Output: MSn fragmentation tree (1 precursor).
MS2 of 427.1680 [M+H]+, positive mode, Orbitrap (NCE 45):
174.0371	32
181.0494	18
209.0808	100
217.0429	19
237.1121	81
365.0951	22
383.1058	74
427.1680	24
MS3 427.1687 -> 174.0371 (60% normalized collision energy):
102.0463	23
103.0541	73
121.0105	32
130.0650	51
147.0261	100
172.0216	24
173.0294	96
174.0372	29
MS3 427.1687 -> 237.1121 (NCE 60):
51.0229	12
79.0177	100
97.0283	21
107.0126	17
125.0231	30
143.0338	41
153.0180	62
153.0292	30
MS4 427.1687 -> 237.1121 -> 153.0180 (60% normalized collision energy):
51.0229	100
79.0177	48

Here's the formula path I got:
C23H27N2O4S+ -(C13H19NO4)-> C10H8NS+
C23H27N2O4S+ -(C10H10N2S)-> C13H17O4+
Question: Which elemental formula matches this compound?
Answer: C23H26N2O4S
Question: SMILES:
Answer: c1(OCC)c(OCC)cc(C(=O)NCc2cncc(-c3ccsc3)c2)cc1OCC
